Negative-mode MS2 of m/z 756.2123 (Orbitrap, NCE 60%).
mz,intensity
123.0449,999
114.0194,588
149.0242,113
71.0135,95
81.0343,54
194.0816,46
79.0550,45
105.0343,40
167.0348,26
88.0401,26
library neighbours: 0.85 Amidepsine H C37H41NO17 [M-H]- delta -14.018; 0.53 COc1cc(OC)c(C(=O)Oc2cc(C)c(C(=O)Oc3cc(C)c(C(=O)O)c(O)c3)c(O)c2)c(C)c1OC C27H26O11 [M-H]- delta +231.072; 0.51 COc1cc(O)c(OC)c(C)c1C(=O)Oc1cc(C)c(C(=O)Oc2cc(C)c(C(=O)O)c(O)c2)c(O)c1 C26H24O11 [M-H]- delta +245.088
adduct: [M-H]-
formula: C36H39NO17
class: Hydrolyzable tannins
groups: carboxylic acid; ester; amide; phenol; alcohol; methoxy; glycoside
smiles: COc1cc(C)c(C(=O)Oc2cc(C)c(C(=O)Oc3cc(C)c(C(=O)NC(C)C(=O)O)c(O)c3)c(OC3OC(CO)C(O)C(O)C3OC(C)=O)c2)c(O)c1
name: Amidepsine I
